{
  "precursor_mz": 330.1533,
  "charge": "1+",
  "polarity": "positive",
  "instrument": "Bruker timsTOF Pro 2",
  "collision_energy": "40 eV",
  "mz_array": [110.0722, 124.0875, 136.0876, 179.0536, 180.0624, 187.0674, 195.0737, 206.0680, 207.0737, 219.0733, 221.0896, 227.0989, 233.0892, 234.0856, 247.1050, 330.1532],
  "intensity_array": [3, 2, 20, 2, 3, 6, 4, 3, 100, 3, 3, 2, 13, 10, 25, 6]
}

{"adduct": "[M+H]+", "precursor_ion": "C17H18F2N5+", "formula": "C17H17F2N5", "rdbe": "11", "groups": "aniline nitrogen, benzene ring, pyridine, pyrrolidine, aryl fluoride", "smiles": "Cc1cc(N2CCCC2c2nncn2C)c2ccc(F)c(F)c2n1"}
